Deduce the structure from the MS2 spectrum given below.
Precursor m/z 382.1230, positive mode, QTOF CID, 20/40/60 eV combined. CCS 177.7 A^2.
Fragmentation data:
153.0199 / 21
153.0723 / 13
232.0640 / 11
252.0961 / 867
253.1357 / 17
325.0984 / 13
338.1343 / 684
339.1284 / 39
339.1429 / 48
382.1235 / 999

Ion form [M+Na]+; neutral M computed as 382.1230 - 22.9892 = 359.1338.
Taking C17H20F3NO4 from the 73 candidates at 10 ppm (-1.8 ppm error, RDBE 7).
The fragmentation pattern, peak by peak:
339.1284 C17H19F2NO4+, loss of FHNa
338.1343 C16H20F3NNaO2+, loss of carbon dioxide (CO2)
252.0961 C12H14F3NNa+, loss of C5H6O4
Matched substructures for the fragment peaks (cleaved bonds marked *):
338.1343 *C(C)(OC)C(=O)NC1CCCC1c1ccccc1C(F)(F)F
252.0961 *NC1CCCC1c1ccccc1C(F)(F)F
The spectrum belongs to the C17H20F3NO4 compound c1cccc(C(F)(F)F)c1C1CCCC1NC(=O)C(C)(OC)C(=O)O.
